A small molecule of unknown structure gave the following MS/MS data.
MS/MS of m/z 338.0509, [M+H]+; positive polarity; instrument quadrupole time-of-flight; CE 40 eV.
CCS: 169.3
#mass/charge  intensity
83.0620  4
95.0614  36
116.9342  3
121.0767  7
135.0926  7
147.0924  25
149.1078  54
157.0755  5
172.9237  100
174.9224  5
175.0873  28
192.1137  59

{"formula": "C14H16BrN3O2", "smiles": "Cc1cc(C2CCCN(C(=O)c3ccc(Br)o3)C2)n[nH]1"}
